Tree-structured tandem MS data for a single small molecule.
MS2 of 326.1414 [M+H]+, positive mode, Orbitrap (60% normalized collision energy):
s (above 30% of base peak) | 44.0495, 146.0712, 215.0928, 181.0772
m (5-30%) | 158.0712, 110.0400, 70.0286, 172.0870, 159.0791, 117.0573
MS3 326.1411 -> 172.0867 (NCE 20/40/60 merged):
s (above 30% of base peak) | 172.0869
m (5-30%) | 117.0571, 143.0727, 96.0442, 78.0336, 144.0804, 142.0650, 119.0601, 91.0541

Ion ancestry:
C17H17FN5O+ -(C7H7FN2O)-> C10H10N3+
- What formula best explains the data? C17H16FN5O
- Identify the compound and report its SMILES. O=C(NCCn1ccc(-c2ccccn2)n1)Nc1ccc(F)cc1
